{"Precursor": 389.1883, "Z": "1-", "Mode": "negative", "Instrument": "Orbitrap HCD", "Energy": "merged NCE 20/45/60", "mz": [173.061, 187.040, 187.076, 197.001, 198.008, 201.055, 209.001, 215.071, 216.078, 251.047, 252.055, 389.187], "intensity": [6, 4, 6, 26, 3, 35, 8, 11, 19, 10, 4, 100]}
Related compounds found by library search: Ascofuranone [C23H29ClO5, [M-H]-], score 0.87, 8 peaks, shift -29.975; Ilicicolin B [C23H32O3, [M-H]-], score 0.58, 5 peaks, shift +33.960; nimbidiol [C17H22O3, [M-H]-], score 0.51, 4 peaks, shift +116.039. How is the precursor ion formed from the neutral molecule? [M-H]-. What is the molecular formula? C23H31ClO3. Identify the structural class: Lipids and lipid-like molecules > Prenol lipids > Sesquiterpenoids. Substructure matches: aldehyde; phenol; benzene ring; aryl chloride; prenyl. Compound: Ilicicolin A. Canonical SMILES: CC(C)=CCCC(C)=CCCC(C)=CCc1c(O)c(Cl)c(C)c(C=O)c1O.
